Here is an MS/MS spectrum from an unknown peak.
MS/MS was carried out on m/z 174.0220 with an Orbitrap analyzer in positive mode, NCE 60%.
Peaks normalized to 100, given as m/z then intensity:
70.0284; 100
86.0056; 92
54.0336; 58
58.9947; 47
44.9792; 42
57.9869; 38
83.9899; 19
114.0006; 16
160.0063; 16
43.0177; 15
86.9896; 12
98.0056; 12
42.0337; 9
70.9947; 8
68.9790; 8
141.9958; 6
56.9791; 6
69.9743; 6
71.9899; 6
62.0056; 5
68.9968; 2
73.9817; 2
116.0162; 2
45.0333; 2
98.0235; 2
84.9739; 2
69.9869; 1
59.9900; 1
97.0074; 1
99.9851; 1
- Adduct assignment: [M+H]+
- Neutral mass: 173.0147
- Parent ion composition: C6H8NO3S+
- Give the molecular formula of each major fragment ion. 160.0063 C5H6NO3S+, 141.9958 C5H4NO2S+, 114.0006 C4H4NOS+, 98.0056 C4H4NS+, 86.0056 C3H4NS+, 83.9899 C3H2NS+, 68.9790 C3HS+, 43.0177 C2H3O+
- Identify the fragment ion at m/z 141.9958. C5H4NO2S+
- Neutral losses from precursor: CH4O (methanol) to 141.9958
- Chemical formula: C6H7NO3S
- Total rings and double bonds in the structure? 4
- functional_groups: carboxylic acid; methoxy; thiazole
- Propose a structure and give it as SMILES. COCc1ncc(C(=O)O)s1
